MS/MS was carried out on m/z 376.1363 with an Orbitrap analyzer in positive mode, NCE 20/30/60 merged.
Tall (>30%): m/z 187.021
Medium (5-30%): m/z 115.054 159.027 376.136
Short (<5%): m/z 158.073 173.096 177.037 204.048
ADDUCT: [M+H-H2O]+
NEUTRAL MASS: 393.1399
CANDIDATE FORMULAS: C23H23NO3S (-0.7 ppm), C17H22F3NO6 (-0.8 ppm), C18H18F3N5O2 (-4.3 ppm), C23H20FNO4 (+5.0 ppm); 60 CHNOPSFCl formulas within 5 ppm
FORMULA: C23H23NO3S
FRAGMENTS: 187.021 C11H7OS+, 159.027 C10H7S+, 115.054 C9H7+
SMILES: COc1ccc2c(c1)CCCC2(O)CNC(=O)c1ccc(-c2ccsc2)cc1
